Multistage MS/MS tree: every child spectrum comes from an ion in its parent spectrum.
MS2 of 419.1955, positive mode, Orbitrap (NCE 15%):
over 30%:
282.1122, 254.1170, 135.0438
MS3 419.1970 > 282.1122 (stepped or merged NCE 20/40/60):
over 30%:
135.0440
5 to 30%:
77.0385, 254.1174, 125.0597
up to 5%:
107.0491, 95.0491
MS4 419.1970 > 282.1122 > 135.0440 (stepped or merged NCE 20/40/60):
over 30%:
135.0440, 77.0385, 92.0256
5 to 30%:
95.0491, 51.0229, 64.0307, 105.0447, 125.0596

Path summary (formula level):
C25H27N2O4+ -(C8H11NO)-> C17H16NO3+ -(C9H9NO)-> C8H7O2+
ADDUCT	[M+H]+
FORMULA	C25H26N2O4
SMILES	CCOc1ccc(NC(=O)C(Cc2ccccc2)NC(=O)c2ccc(OC)cc2)cc1
